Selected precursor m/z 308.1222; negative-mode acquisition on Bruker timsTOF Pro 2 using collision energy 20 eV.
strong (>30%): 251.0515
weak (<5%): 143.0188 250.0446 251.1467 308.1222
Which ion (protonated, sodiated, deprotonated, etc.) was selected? [M-H]-. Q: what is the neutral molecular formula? C15H17F2N3O2. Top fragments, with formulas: 251.0515 C11H7F2N3O2-, 250.0446 C11H6F2N3O2-. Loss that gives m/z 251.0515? C4H9. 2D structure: Cn1cc(C(=O)Nc2cc(F)c(OC(C)(C)C)c(F)c2)cn1.
